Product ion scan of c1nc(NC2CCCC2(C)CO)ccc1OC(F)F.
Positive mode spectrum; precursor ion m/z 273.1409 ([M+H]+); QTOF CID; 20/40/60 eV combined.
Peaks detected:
+++, >30% | 273.142 [C13H19F2N2O2+], 161.053 [C6H7F2N2O+]
++, 5-30% | 255.131 [C13H17F2N2O+], 111.056 [C5H7N2O+], 95.086 [C7H11+], 94.029 [C5H4NO+], 67.055 [C5H7+]
+, <5% | 93.071
